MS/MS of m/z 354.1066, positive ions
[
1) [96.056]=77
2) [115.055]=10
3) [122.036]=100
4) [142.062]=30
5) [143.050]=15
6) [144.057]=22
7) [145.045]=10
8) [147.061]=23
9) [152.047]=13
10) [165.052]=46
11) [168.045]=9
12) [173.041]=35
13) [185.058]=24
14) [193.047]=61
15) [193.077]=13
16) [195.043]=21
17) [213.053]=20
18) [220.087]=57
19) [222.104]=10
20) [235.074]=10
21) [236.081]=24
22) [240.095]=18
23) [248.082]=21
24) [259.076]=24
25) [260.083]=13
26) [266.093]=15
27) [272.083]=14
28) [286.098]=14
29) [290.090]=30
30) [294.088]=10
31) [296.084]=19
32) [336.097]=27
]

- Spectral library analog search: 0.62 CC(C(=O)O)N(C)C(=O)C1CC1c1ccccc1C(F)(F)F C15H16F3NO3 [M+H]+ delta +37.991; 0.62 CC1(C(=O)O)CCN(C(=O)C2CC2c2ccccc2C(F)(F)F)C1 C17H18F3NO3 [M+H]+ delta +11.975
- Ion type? [M+H]+
- Predicted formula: C16H14F3N3O3
- Can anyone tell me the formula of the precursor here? C16H15F3N3O3+
- Label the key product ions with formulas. 336.097 C16H13F3N3O2+, 290.090 C15H11F3N3+, 236.081 C14H10N3O+, 220.087 C14H10N3+, 96.056 C4H6N3+
- Parent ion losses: H2O (water) to 336.097
- Translate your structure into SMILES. O=C(O)Cn1ccc(NC(=O)C2CC2c2ccccc2C(F)(F)F)n1
- Instrument: Bruker timsTOF Pro 2
- CE: 40 eV
- Collision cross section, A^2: 178.1
